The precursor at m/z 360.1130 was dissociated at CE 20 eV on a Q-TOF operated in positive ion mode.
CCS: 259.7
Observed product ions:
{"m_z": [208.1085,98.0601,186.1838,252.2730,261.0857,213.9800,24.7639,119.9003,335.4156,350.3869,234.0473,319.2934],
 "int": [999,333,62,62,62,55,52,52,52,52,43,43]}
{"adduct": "[M+H]+", "neutral_mass": "359.1052", "formula": "C16H17N5O3S", "fragments": "261.0857 C11H11N5O3+; 208.1085 C10H14N3O2+; 98.0601 C5H8NO+", "smiles": "n1c(-c2cccs2)noc1C1COCCN1Cc1nc(C2CC2)no1", "name": "4-[(3-cyclopropyl-1,2,4-oxadiazol-5-yl)methyl]-3-[3-(thiophen-2-yl)-1,2,4-oxadiazol-5-yl]morpholine"}
